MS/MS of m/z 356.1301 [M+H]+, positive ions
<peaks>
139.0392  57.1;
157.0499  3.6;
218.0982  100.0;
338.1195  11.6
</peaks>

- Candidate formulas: C20H18FNO4 (+2.4 ppm), C14H20F3NO6 (-4.1 ppm), C18H15F2N5O (-4.6 ppm), C15H19ClFN5O2 (+4.8 ppm); 40 CHNOPSFCl formulas within 5 ppm
- Top-ranked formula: C20H18FNO4
- Give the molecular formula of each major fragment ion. 338.1195 C20H17FNO3+; 218.0982 C13H13FNO+; 139.0392 C7H7O3+
- Proposed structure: COc1cccc(-c2ccc(NC(=O)C3=C(C(=O)O)CCC3)c(F)c2)c1
- What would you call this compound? Vidofludimus
- Instrument: Orbitrap ID-X
- Energy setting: NCE 20
